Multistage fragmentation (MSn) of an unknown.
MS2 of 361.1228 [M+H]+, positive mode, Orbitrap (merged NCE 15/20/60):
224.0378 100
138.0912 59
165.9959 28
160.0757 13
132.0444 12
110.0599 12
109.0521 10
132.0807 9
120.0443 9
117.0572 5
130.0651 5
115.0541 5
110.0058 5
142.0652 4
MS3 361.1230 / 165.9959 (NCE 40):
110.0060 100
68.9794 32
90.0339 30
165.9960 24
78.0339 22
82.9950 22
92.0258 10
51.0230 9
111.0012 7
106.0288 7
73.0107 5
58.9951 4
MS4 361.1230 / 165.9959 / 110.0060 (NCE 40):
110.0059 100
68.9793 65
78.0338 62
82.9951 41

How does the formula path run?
C18H21N2O4S+, minus C11H17NO2 gives C7H4NO2S+, minus C2O2 gives C5H4NS+
Based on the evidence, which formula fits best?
C18H20N2O4S
Chemical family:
Benzenoids > Benzene and substituted derivatives > Anilides
Molecular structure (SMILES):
CCOc1ccccc1NC(=O)c1ccccc1NS(=O)(=O)C1CC1
